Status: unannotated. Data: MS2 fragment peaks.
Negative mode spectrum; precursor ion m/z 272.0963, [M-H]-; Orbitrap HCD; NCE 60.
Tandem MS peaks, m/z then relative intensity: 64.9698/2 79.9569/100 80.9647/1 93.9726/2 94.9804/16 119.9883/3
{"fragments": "94.9804 CH3O3S-, 79.9569 O3S-", "diagnostic_ions": "79.9569 = SO3 radical anion", "formula": "C12H19NO4S", "smiles": "CCN(CC(O)CS(=O)(=O)O)c1cccc(C)c1"}
